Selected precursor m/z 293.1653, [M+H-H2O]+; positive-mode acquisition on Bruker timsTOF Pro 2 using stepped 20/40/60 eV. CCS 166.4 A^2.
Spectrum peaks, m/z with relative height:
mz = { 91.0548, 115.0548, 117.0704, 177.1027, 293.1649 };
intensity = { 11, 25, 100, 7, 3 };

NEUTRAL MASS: 310.1681
PRECURSOR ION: C19H21N2O+
FRAGMENTS: 117.0704 C9H9+; 115.0548 C9H7+; 91.0548 C7H7+
DIAGNOSTIC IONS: 91.0548 = benzyl/tropylium
FORMULA: C19H22N2O2
RDBE: 10
GROUPS: ester, benzene ring, pyrazole, alkyne
SMILES: c1cc(COC(=O)CCc2c(C)nn(C)c2C)ccc1C#CC
